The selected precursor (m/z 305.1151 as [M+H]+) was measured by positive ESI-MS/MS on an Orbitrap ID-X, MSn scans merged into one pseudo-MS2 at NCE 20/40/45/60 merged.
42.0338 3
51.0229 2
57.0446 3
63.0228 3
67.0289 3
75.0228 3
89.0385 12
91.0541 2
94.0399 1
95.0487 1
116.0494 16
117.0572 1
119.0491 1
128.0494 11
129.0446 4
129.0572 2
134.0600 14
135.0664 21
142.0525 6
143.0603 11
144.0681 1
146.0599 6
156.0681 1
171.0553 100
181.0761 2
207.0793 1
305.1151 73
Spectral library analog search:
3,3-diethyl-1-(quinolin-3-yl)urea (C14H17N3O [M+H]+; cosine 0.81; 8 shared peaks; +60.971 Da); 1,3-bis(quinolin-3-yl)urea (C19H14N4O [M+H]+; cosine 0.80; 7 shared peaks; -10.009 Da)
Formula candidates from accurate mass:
C16H12N6O (+1.9 ppm), C12H17FN2O6 (+2.5 ppm), C15H25ClS2 (-2.6 ppm), C21H14F2 (+4.8 ppm); 29 CHNOPSFCl formulas within 5 ppm
Based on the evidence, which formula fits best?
C16H12N6O
Annotated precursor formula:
C16H13N6O+
Top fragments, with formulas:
171.0553 C10H7N2O+; 143.0603 C9H7N2+; 142.0525 C9H6N2+; 135.0664 C6H7N4+; 128.0494 C9H6N+
Compound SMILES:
c1cc(C(=O)Nc2cccc3ncccc23)nn2c(C)nnc12
